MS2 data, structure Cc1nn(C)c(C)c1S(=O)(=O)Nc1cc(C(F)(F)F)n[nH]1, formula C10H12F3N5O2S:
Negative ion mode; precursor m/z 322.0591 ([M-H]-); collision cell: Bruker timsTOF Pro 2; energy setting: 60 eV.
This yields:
30-100% at m/z 109.0774.
5-30% at m/z 94.0537, 107.0616.
0-5% at m/z 100.0006, 120.0066, 149.0205.
CCS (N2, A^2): 163.7
